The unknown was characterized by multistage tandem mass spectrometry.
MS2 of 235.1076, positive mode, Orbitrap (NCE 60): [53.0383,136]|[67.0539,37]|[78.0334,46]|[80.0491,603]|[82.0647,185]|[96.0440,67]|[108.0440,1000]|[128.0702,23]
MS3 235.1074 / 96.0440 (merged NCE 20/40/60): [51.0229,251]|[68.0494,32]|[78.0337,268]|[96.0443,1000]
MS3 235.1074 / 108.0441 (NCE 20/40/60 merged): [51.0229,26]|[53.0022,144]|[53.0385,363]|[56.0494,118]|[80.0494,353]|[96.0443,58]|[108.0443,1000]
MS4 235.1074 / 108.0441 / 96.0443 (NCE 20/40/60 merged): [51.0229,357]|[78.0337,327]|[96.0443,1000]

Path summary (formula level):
C12H15N2O3+, minus C7H9NO2 gives C5H6NO+
C12H15N2O3+, minus C6H9NO2 gives C6H6NO+, minus C gives C5H6NO+
ADDUCT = [M+H]+
FORMULA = C12H14N2O3
SMILES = O=C(O)C1CCN(C(=O)c2cccnc2)CC1
